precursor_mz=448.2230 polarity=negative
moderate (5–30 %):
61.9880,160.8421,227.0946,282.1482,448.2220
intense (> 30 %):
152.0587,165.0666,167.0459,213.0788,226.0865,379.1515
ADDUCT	[M-H]-
FORMULA	C26H31N3O4
CLASS	1-benzopyrans
GROUPS	lactam, benzene ring, piperazine, pyrrolidine
SMILES	C=CC(C)(C)C1(CC2NC(=O)C3CCCN3C2=O)C(=O)Nc2cc3c(cc21)C=CC(C)(C)O3
NAME	Asperversiamide H
INSTRUMENT	Orbitrap ID-X
COLLISION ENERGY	NCE 30
